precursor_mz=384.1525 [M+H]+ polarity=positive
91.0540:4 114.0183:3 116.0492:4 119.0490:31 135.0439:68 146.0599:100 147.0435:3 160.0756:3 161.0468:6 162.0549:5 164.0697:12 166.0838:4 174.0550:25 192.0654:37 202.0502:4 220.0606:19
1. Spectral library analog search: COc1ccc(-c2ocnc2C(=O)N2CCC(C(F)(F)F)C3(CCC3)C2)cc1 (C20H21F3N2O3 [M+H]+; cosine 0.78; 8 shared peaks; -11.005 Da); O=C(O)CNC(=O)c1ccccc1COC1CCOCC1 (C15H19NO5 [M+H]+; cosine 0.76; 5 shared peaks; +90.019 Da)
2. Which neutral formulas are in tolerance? C18H20F3N3O3 (-1.2 ppm), C10H22ClF4N7O2 (-1.9 ppm), C14H27FN3O4PS (+2.2 ppm), C11H25F4N5OS2 (+4.1 ppm), C13H24ClF2N7S (-4.8 ppm); 50 CHNOPSFCl formulas within 5 ppm
3. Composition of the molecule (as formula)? C18H20F3N3O3
4. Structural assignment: COc1ccc(-c2ocnc2C(=O)NCC2CCN(CC(F)(F)F)C2)cc1
5. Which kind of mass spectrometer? Orbitrap ID-X
6. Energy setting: 60% (normalized)
